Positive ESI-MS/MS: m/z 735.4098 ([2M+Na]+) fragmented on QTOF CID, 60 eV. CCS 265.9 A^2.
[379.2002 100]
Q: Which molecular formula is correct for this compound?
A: C21H28N2O3
Q: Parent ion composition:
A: C42H56N4NaO6+
